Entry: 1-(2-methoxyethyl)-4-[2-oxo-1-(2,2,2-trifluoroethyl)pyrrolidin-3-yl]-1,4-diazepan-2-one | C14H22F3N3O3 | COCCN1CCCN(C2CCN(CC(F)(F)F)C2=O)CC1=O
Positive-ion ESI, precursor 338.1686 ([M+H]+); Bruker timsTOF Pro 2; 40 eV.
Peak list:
70.0653,8 C4H8N+
72.0807,7 C4H10N+
88.0758,7 C4H10NO+
102.0916,44 C5H12NO+
116.1075,3 C6H14NO+
138.0534,5 C5H7F3N+
140.0950,11 C7H12N2O+
181.0955,58 C7H12F3N2+
209.0904,100 C8H12F3N2O+
223.1061,17 C9H14F3N2O+
Collision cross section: 166.9
